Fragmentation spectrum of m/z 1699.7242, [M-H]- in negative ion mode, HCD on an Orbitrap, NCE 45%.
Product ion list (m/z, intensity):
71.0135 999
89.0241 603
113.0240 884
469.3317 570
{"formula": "C77H120O41", "fragments": "113.0240 C5H5O3-; 89.0241 C3H5O3-; 71.0135 C3H3O2-", "diagnostic_ions": "113.0240 = hexuronic-acid or hexose ring fragment", "class": "Terpene glycosides", "smiles": "CC(=O)OC1C(C)OC(OC(=O)C23CCC(C)(C)CC2C2=CCC4C5(C)CCC(OC6OC(C(=O)O)C(O)C(OC7OCC(O)C(O)C7O)C6OC6OC(CO)C(O)C(O)C6O)C(C)(C=O)C5CCC4(C)C2(C)CC3)C(OC2OC(C)C(OC3OCC(O)C(OC4OCC(O)C(O)C4O)C3O)C(OC3OC(CO)C(O)C(O)C3O)C2O)C1O"}
